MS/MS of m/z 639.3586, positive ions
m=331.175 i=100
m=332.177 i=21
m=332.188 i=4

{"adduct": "[2M+Na]+", "formula": "C15H24N4O3", "fragments": "331.175 C15H24N4NaO3+", "instrument": "Bruker timsTOF Pro 2", "collision_energy": "40 eV", "ccs": "266.1"}
